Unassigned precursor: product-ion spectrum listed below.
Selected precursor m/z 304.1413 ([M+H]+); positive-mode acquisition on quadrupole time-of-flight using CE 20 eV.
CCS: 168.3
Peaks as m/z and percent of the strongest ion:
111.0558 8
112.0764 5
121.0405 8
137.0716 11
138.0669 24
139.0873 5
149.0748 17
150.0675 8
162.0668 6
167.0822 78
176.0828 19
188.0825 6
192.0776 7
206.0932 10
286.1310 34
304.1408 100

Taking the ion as [M+H]+, the neutral mass is 304.1413 - 1.0073 = 303.1340 Da.
10 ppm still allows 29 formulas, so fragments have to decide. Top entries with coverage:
C11H18FN5O4 -0.9 ppm, 74%
C14H17N5O3 +2.9 ppm, 93%
C9H18ClN9O +5.7 ppm, 83%
Given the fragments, C14H17N5O3 is the most plausible formula (+2.9 ppm; RDBE 9).
Assigned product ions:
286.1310 C14H16N5O2+, loss of water (H2O)
176.0828 C9H10N3O+, loss of C5H8N2O2
167.0822 C8H11N2O2+, loss of C6H7N3O
138.0669 C6H8N3O+, loss of C8H10N2O2
137.0716 C7H9N2O+, loss of C7H9N3O2
Substructure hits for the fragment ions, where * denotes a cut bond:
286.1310 *CC(NC(=O)c1ccc(C)nn1)C(C*)Oc1cnn(C)c1
167.0822 *C1COCC1Oc1cnn(C)c1
138.0669 *NC(=O)c1ccc(C)nn1
Output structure n1cc(OC2COCC2NC(=O)c2ccc(C)nn2)cn1C, formula C14H17N5O3.
